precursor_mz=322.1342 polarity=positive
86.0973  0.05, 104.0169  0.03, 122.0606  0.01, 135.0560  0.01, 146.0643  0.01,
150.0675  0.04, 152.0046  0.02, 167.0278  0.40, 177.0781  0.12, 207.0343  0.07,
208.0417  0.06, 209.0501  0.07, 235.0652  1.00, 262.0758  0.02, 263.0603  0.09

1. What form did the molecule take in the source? [M+H]+
2. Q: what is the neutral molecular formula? C14H19N5O2S
3. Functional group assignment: amide; methoxy; thioether; pyridine
4. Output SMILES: COc1ccc(-n2cnnc2SC(C)C(=O)NC(C)C)cn1
5. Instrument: Bruker timsTOF Pro 2
6. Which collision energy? 40 eV
7. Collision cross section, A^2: 177.2
